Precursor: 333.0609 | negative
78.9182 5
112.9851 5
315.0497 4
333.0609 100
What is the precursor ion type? [M-H]-. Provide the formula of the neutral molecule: C16H19BrN2O. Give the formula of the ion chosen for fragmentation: C16H18BrN2O-. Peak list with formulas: 315.0497 C16H16BrN2-; 78.9182 Br-. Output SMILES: CC(=NNC(=O)C1C2CCCCC21)c1ccc(Br)cc1. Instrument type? Orbitrap ID-X. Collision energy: NCE 20%.
